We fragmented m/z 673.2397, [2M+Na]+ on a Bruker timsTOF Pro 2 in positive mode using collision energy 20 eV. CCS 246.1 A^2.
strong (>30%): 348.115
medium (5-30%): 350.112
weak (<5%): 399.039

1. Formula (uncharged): C18H19N3OS
2. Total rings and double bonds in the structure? 11
